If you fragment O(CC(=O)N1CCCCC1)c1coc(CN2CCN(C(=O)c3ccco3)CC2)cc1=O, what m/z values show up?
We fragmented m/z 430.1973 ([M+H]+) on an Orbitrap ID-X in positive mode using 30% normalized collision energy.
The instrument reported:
abundant, >30%	345.1073 [C17H17N2O6+]
less abundant, 5-30%	178.0735 [C9H10N2O2+]	317.1129 [C16H17N2O5+]
low abundance, <5%	138.0548 [C7H8NO2+]	179.0814 [C9H11N2O2+]	204.0892 [C11H12N2O2+]
